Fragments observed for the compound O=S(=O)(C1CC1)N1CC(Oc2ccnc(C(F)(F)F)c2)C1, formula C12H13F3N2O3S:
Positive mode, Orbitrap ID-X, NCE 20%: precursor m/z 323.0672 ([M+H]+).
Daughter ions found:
160.043 100 C6H10NO2S+
105.000 10 C3H5O2S+
323.067 10 C12H14F3N2O3S+
54.034 5 C3H4N+
56.049 4 C3H6N+
41.039 3 C3H5+
107.016 2 C3H7O2S+
